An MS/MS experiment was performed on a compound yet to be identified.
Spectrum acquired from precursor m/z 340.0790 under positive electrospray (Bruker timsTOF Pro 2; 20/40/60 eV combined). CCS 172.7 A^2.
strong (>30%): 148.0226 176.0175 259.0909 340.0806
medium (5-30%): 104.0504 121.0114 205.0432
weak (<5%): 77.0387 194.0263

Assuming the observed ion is [M+H]+, M is 340.0790 - 1.0073 = 339.0717 Da.
Elemental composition C14H17N3O3S2 (+1.7 ppm, RDBE 8), picked from 92 formulas within 10 ppm.
What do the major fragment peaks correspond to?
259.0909 C14H15N2OS+, loss of H3NO2S
205.0432 C10H9N2OS+, loss of C4H9NO2S
176.0175 C9H6NOS+, loss of C5H12N2O2S
148.0226 C8H6NS+, loss of C6H12N2O3S
Everything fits Cc1ccc2snc(C(=O)N3CCCC(S(N)(=O)=O)C3)c2c1, a C14H17N3O3S2 molecule.
